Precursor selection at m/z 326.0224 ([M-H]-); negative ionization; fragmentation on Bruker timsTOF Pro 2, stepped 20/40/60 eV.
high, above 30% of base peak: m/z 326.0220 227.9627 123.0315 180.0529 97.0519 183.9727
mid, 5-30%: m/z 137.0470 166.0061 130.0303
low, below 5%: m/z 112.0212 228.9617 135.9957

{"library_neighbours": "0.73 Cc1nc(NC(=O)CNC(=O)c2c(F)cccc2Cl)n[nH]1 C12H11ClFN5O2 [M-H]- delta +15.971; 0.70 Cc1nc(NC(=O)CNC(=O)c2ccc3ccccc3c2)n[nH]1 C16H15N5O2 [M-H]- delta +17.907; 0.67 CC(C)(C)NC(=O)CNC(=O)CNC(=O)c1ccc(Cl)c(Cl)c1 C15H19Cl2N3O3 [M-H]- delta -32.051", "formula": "C12H11Cl2N5O2", "fragments": "227.9627 C9H4Cl2NO2-; 183.9727 C8H4Cl2N-; 180.0529 C6H6N5O2-; 123.0315 C4H3N4O-; 97.0519 C3H5N4-", "groups": "amide, benzene ring, aryl chloride", "smiles": "Cc1nc(NC(=O)CNC(=O)c2ccc(Cl)cc2Cl)n[nH]1"}
